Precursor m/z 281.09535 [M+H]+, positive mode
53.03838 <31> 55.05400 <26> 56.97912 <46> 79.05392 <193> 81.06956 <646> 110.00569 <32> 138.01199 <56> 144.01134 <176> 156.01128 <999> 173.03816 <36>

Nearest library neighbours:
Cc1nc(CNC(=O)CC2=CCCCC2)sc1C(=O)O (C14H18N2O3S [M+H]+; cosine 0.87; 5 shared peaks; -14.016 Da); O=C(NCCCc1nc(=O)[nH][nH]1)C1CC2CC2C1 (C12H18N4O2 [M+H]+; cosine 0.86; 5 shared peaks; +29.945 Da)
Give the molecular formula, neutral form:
C13H16N2O3S
Fragment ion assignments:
156.01128 C6H6NO2S+; 81.06956 C6H9+; 79.05392 C6H7+
Write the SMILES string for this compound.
O=C(O)c1csc(CCNC(=O)C2CC=CCC2)n1
Instrument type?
Orbitrap ID-X
Energy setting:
NCE 60%
